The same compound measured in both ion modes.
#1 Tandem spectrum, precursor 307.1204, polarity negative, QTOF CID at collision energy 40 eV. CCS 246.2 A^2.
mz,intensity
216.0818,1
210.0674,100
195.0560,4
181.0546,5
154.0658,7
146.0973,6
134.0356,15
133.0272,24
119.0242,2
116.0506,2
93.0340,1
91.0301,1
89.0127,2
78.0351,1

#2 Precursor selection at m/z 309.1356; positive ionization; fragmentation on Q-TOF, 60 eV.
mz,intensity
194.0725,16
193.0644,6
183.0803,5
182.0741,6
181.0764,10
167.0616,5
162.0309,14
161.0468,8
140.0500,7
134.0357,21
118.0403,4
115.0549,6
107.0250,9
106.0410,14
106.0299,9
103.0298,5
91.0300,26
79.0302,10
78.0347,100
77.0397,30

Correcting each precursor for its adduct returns 308.1277 from 307.1204 as [M-H]-; 308.1283 from 309.1356 as [M+H]+.
1. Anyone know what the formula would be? C17H16N4O2
2. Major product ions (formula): from the [M+H]+ precursor, 162.0309 C7H4N3O2+, 134.0357 C6H4N3O+, 106.0410 C5H4N3+, 78.0347 C5H4N+, 77.0397 C6H5+
3. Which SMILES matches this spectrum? c1cccc(N(CC2CC2)C(=O)c2cccn3c(=O)[nH]nc23)c1
